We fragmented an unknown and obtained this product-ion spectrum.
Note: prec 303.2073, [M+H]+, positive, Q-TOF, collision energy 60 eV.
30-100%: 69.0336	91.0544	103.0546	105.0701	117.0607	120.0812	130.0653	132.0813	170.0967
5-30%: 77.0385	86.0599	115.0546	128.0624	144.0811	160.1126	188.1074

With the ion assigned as [M+H]+, the free molecule has mass 303.2073 - 1.0073 = 302.2000.
For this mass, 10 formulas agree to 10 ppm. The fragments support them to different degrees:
C11H26N8S -0.3 ppm, 45%
C18H26N2O2 +2.0 ppm, 94%
C11H23FN8O +7.1 ppm, 62%
Going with C18H26N2O2 here - most fragments fit it, +2.0 ppm off, RDBE 7.
Product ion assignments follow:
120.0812 C8H10N+, loss of C10H17NO2
105.0701 C8H9+, loss of C10H18N2O2
103.0546 C8H7+, loss of C10H20N2O2
91.0544 C7H7+, loss of C11H20N2O2; benzyl/tropylium
69.0336 C4H5O+, loss of C14H22N2O
Cleaved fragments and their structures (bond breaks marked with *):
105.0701 *CC(*)c1ccccc1
103.0546 *CC(*)c1ccccc1
91.0544 *C(*)c1ccccc1
69.0336 *CCCC(*)=O
Answer: C18H26N2O2, N1(CC(NCC2CCCCO2)c2ccccc2)CCCC1=O
